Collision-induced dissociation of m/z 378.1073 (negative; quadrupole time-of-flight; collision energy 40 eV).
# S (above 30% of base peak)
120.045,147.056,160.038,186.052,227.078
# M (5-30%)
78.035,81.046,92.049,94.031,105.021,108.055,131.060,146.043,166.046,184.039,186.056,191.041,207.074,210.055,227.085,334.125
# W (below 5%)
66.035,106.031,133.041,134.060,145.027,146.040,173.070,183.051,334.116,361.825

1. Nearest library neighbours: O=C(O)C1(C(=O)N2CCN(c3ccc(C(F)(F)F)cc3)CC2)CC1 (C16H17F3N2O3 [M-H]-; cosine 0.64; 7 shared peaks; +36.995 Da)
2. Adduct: [M-H]-
3. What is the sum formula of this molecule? C18H16F3N3O3
4. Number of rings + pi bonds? 11
5. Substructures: carboxylic acid; amide; aniline nitrogen; benzene ring; pyridine; piperazine; trifluoromethyl
6. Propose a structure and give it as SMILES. O=C(O)c1ccc(C(=O)N2CCN(c3ccc(C(F)(F)F)cc3)CC2)cn1
